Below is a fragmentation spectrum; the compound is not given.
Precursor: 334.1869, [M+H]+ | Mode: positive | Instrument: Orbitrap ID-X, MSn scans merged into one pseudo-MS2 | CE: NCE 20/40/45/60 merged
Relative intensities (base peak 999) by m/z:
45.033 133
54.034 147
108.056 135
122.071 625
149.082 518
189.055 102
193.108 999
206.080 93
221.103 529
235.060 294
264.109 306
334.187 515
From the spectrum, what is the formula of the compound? C16H23N5O3
Functional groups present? alcohol, imidazole, pyrimidine
Propose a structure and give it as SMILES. Cc1cn2c3c(=O)n(CCC(C)C)c(=O)n(C)c3nc2n1CCO
